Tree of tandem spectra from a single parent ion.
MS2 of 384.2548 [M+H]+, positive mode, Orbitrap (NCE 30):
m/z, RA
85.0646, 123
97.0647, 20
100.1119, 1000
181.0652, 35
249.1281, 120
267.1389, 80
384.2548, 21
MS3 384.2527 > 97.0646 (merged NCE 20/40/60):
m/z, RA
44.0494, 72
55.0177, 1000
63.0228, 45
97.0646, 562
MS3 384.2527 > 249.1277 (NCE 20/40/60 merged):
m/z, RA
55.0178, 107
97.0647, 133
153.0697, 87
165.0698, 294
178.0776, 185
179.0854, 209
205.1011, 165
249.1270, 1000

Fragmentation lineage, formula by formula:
C24H34NO3+ -(C18H25NO2)-> C6H9O+
C24H34NO3+ -(C6H17NO2)-> C18H17O+
Which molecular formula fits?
C24H33NO3
Class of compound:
Benzenoids / Naphthalenes
Structural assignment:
CCN(CC)CCOC(=O)C(Cc1cccc2ccccc12)CC1CCCO1
Identify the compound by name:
nafronyl
